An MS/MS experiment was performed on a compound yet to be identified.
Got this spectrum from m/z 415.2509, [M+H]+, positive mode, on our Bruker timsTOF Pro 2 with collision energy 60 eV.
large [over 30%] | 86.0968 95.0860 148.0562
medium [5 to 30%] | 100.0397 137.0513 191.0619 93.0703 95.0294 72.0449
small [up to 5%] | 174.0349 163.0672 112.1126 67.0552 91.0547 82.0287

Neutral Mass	414.2431
Precursor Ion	C23H32FN4O2+
Fragments	137.0513 C7H6FN2+, 95.0860 C7H11+, 86.0968 C5H12N+
Formula	C23H31FN4O2
Rdbe	10
Groups	amide, tertiary amine, benzene ring, piperidine, aryl fluoride
Smiles	O=C(CCc1nc(-c2ccc(F)cc2)no1)NCC1(N2CCCCC2)CCCCC1
